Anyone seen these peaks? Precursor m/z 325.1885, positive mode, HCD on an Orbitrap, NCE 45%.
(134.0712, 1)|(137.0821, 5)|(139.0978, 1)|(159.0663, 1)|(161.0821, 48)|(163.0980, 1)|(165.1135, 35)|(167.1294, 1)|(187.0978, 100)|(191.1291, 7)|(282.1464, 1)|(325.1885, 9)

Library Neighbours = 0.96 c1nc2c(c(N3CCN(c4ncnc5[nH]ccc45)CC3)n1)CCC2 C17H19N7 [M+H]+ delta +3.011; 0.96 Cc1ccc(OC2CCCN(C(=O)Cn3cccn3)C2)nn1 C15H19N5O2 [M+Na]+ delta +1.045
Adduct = [M+H]+
Formula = C16H20N8
Rdbe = 11
Smiles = CCNc1nccc(N2CCN(c3nccn4nccc34)CC2)n1
